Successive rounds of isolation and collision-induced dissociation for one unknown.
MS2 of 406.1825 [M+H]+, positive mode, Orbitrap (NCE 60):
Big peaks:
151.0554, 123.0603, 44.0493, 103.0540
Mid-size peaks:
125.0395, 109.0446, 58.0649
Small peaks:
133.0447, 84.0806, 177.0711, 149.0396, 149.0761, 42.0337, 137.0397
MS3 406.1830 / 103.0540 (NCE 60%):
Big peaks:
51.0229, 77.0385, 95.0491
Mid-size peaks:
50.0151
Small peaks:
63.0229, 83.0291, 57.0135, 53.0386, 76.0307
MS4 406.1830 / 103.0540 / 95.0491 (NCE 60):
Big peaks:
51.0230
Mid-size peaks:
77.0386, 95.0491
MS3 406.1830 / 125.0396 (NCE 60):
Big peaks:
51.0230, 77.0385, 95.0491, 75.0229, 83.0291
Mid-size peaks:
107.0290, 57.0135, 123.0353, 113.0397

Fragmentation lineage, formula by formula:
C22H26F2NO4+, minus C14H19F2NO4 gives C8H7+
C22H26F2NO4+, minus C15H20FNO3 gives C7H6FO+
- Give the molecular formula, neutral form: C22H25F2NO4
- Best-matching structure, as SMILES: OC(CNCC(O)C1CCc2cc(F)ccc2O1)C1CCc2cc(F)ccc2O1
- Name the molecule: Levonebivolol
